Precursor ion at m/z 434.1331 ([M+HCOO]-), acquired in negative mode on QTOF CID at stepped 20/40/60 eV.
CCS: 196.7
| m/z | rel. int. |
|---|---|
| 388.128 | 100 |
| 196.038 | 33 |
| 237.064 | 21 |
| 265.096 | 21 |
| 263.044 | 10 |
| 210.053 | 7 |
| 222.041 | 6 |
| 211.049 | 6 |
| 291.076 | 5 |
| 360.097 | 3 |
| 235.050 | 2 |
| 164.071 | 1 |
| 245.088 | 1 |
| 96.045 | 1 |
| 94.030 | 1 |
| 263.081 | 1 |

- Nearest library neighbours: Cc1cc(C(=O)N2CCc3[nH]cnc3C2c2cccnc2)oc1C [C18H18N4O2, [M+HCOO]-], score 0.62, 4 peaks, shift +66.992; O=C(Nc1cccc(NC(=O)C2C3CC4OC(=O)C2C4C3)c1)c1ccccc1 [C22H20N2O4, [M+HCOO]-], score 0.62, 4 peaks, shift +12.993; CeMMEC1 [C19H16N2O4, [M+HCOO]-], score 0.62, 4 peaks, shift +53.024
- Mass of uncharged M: 389.1351
- Possible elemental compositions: C20H18F3N3O2 (-0.6 ppm), C12H17F2N9O4 (-5.8 ppm), C15H24F4NO4P (-7.7 ppm); 115 CHNOPSFCl formulas within 10 ppm
- Determine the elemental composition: C20H18F3N3O2
- Which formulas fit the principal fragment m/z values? 388.128 C20H17F3N3O2-, 237.064 C12H8F3N2-, 196.038 C10H5F3N-
- Structural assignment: O=C(NCc1ccco1)C1CCCN1c1ccnc2cc(C(F)(F)F)ccc12
